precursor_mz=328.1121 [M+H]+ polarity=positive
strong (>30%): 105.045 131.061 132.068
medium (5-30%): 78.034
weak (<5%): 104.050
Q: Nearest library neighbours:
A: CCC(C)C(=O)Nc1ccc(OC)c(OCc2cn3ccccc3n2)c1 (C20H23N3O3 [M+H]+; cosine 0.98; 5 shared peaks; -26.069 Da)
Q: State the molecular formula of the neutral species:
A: C17H17N3O2S
Q: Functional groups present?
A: amide; thioether; benzene ring; pyridine; imidazole
Q: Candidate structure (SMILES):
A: C(C)ONC(=O)c1ccc(SCc2cn3ccccc3n2)cc1
Q: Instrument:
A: Bruker timsTOF Pro 2
Q: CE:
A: 60 eV
Q: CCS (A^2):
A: 174.7
